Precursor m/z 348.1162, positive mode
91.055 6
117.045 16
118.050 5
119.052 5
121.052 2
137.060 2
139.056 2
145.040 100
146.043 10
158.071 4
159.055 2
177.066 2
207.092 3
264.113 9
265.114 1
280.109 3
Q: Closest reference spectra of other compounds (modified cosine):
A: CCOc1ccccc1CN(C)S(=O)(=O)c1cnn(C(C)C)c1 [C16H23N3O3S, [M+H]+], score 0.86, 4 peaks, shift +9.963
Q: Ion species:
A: [M+H]+
Q: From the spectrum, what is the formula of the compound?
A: C17H15F2N3O3
Q: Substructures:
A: amide; methoxy; benzene ring; imidazole
Q: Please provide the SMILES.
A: COc1cc(CNC(=O)c2ccc3[nH]cnc3c2)ccc1OC(F)F
Q: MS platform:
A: Bruker timsTOF Pro 2
Q: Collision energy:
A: 40 eV
Q: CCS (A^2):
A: 181.4
